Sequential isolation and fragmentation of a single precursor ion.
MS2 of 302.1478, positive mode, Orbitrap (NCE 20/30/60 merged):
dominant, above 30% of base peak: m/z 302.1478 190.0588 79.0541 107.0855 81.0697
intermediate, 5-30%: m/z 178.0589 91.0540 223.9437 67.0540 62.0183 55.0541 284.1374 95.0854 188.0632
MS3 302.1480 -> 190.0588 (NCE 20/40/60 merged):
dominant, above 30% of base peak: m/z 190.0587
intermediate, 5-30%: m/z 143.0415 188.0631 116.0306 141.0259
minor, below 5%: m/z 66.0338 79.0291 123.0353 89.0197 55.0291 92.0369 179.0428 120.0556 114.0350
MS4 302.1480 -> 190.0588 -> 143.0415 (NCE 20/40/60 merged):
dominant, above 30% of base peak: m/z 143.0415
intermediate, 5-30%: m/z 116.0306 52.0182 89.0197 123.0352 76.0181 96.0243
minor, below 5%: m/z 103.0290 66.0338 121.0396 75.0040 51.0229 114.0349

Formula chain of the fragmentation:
C14H19F3N3O+ -(C7H12O)-> C7H7F3N3+ -(CH2FN)-> C6H5F2N2+
1. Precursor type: [M+H]+
2. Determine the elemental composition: C14H18F3N3O
3. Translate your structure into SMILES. Cc1cc(C(F)(F)F)nc(N2CCCC23CCOCC3)n1
